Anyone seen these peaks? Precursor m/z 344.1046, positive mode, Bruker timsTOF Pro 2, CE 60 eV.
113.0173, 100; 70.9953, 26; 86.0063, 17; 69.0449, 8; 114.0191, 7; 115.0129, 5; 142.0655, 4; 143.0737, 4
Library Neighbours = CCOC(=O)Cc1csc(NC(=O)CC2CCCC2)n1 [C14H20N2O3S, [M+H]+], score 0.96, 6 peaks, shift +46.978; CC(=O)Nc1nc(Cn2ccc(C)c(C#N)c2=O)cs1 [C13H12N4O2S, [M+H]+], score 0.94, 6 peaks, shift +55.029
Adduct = [M+H]+
Formula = C15H16F3N3OS
Fragments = 113.0173 C4H5N2S+, 86.0063 C3H4NS+
Groups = amide, aniline nitrogen, benzene ring, thiazole, trifluoromethyl
Name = N-[4-({[2-(3,3,3-trifluoropropyl)phenyl]amino}methyl)-1,3-thiazol-2-yl]acetamide
Smiles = CC(=O)Nc1nc(CNc2ccccc2CCC(F)(F)F)cs1
